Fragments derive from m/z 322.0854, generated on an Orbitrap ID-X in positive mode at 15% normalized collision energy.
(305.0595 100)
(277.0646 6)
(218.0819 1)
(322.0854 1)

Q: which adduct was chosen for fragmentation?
[M+H]+
Which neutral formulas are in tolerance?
C14H15N3O4S (-0.6 ppm), C12H17FNO6P (+1.2 ppm), C12H9F2N7O2 (-1.4 ppm), C7H12F5N7S (-4.3 ppm), C20H10F3N (+5.0 ppm); 38 CHNOPSFCl formulas within 5 ppm
Formula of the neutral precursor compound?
C14H15N3O4S
Precursor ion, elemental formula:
C14H16N3O4S+
Assign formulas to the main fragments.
305.0595 C14H13N2O4S+; 277.0646 C13H13N2O3S+
Structural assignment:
COc1ccc(OC)c(-c2cc(=O)[nH]c(=S)n2CC(N)=O)c1
